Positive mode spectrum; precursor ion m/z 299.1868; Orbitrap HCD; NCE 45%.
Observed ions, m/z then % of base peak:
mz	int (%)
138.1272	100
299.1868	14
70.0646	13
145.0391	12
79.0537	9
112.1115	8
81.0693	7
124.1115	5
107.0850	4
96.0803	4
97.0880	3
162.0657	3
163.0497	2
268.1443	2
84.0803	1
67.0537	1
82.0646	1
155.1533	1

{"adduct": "[M+H]+", "neutral_mass": "298.1794", "precursor_ion": "C17H23N4O+", "fragments": "145.0391 C8H5N2O+, 138.1272 C9H16N+, 124.1115 C8H14N+, 112.1115 C7H14N+, 107.0850 C8H11+, 81.0693 C6H9+, 79.0537 C6H7+, 70.0646 C4H8N+", "formula": "C17H22N4O", "rdbe": "9", "groups": "amide, tertiary amine, benzene ring, piperidine, pyrazole", "smiles": "CN1C2CCCC1CC(NC(=O)c1n[nH]c3ccccc13)C2"}
